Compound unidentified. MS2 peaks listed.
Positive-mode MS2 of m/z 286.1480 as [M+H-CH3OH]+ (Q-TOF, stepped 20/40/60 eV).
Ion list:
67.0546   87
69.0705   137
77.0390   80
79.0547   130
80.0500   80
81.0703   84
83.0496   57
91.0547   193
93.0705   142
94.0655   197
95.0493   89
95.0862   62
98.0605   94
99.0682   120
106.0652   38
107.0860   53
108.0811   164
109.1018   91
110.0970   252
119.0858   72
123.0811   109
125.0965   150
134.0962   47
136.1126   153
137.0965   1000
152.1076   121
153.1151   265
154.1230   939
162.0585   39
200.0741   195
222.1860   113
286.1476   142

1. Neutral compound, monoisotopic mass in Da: 317.1661
2. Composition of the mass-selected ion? C14H24NO3S+
3. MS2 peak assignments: 200.0741 C9H14NO2S+, 154.1230 C9H16NO+, 153.1151 C9H15NO+, 137.0965 C9H13O+, 110.0970 C7H12N+, 108.0811 C7H10N+, 94.0655 C6H8N+, 91.0547 C7H7+
4. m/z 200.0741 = C9H14NO2S+
5. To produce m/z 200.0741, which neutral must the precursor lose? C5H10O
6. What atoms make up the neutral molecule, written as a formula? C15H27NO4S
7. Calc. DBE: 3
8. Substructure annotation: methoxy; sulfonamide
9. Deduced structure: CCOC1CC(NS(=O)(=O)C2(COC)CC2)C12CCCC2
